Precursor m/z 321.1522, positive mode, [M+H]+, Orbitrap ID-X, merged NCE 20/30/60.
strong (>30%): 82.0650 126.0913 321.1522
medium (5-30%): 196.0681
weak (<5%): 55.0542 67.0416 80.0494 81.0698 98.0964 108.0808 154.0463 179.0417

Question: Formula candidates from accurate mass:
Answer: C16H18F2N4O (+0.2 ppm), C12H25N4O2PS (+4.2 ppm), C14H23F2N2O2P (-5.0 ppm), C9H15F3N10 (+5.0 ppm); 19 CHNOPSFCl formulas within 5 ppm
Question: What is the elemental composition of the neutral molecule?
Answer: C16H18F2N4O
Question: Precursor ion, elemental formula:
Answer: C16H19F2N4O+
Question: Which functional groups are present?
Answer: amide; secondary amine; benzene ring; pyrrolidine; pyrazole; aryl fluoride
Question: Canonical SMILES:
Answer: O=C(CCC1CCNC1)Nc1cc(-c2cc(F)cc(F)c2)[nH]n1
Question: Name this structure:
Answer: N-[5-(3,5-difluorophenyl)-1H-pyrazol-3-yl]-3-(pyrrolidin-3-yl)propanamide
